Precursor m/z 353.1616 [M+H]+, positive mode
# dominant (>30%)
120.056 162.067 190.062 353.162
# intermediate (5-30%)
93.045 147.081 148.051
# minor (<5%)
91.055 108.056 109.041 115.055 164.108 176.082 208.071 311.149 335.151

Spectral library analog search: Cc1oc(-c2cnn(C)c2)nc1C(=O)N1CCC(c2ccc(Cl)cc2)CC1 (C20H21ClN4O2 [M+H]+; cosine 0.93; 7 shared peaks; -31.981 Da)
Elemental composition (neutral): C19H20N4O3
Formula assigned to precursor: C19H21N4O3+
Molecular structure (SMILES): COc1cccc2c1CN(C(=O)c1nc(-c3cnn(C)c3)oc1C)CC2
Which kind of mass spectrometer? Bruker timsTOF Pro 2
CE: stepped 20/40/60 eV
Collision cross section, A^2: 187.2
